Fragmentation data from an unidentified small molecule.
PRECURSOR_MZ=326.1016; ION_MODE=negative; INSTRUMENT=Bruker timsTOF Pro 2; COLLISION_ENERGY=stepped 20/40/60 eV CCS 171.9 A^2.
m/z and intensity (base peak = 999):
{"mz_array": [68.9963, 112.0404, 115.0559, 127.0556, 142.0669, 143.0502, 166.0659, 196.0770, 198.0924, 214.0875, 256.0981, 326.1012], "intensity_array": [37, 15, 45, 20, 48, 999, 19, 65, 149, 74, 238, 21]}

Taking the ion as [M-H]-, the neutral mass is 326.1016 + 1.0073 = 327.1089 Da.
Elemental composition C16H16F3NO3 (+2.0 ppm, RDBE 8), picked from 54 formulas within 10 ppm.
Fragments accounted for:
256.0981 C15H14NO3-, loss of CHF3
214.0875 C13H12NO2-, loss of C3H3F3O
198.0924 C13H12NO-, loss of C3H3F3O2
196.0770 C13H10NO-, loss of C3H5F3O2
143.0502 C10H7O-, loss of C6H8F3NO2
115.0559 C9H7-, loss of C7H8F3NO3
68.9963 CF3-, loss of C15H15NO3
Fragment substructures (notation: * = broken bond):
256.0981 *C(C)(O)CNC(=O)COc1ccc2ccccc2c1
214.0875 *CNC(=O)COc1ccc2ccccc2c1
143.0502 *Oc1ccc2ccccc2c1
68.9963 *C(F)(F)F
The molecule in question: 2-(naphthalen-2-yloxy)-N-(3,3,3-trifluoro-2-hydroxy-2-methylpropyl)acetamide (C16H16F3NO3), SMILES CC(O)(CNC(=O)COc1ccc2ccccc2c1)C(F)(F)F.
